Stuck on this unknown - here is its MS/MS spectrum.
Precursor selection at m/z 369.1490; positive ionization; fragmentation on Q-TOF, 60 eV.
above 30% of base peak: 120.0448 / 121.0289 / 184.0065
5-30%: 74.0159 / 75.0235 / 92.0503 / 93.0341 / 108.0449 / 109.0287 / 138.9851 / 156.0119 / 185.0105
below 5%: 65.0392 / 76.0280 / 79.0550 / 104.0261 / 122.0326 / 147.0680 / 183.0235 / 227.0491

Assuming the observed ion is [M+H]+, M is 369.1490 - 1.0073 = 368.1417 Da.
Got 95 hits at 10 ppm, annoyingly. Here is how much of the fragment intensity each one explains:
C15H18F2N6O3 +2.4 ppm, 93%
C17H24N2O5S +3.1 ppm, 97%
C19H21N4O2P +4.1 ppm, 93%
Unlike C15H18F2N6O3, C17H24N2O5S can explain m/z 138.9851, namely as C6H3O2S+.
Result: C17H24N2O5S explains the most MS/MS signal at +3.1 ppm, RDBE 7.
Fragment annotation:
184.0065 C7H6NO3S+, loss of C10H19NO2
156.0119 C6H6NO2S+, loss of C11H19NO3
138.9851 C6H3O2S+, loss of C11H22N2O3
121.0289 C7H5O2+, loss of C10H20N2O3S
120.0448 C7H6NO+, loss of C10H19NO4S
93.0341 C6H5O+, loss of C11H20N2O4S
75.0235 C6H3+, loss of C11H22N2O5S
Match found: C17H24N2O5S / NS(=O)(=O)c1ccc(C(=O)N2CCOCC2C2CCCCC2O)cc1
